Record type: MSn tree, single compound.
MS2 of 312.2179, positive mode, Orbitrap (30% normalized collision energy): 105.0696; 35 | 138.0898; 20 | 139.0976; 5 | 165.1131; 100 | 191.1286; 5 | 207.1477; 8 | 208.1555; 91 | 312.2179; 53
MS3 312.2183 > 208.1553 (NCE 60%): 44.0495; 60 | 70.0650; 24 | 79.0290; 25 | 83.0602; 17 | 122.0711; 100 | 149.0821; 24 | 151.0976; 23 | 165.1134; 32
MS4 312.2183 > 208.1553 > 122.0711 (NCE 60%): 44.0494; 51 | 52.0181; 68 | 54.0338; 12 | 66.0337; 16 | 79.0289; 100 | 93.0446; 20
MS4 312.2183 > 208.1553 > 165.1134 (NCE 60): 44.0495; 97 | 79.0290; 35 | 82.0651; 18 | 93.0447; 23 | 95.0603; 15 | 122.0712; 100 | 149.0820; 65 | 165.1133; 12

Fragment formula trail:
C18H26N5+ -(C8H8)-> C10H18N5+ -(C4H10N2)-> C6H8N3+
C18H26N5+ -(C8H8)-> C10H18N5+ -(C2H5N)-> C8H13N4+
adduct	[M+H]+
formula	C18H25N5
smiles	CC(c1ccccc1)N1CCN(c2ccc(N(C)C)nn2)CC1
